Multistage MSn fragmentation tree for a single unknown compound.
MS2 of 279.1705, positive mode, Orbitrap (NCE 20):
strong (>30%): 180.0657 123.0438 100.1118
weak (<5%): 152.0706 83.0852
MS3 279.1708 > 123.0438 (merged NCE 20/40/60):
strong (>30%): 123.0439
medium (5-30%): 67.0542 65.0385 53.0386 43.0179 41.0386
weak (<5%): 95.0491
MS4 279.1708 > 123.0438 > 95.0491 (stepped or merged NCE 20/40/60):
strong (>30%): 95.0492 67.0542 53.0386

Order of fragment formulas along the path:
C15H23N2O3+ -(C8H16N2O)-> C7H7O2+ -(CO)-> C6H7O+
Question: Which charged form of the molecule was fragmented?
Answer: [M+H]+
Question: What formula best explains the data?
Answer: C15H22N2O3
Question: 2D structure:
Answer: c1(C)coc(C)c1C(=O)NCC(=O)NC1CCCCC1
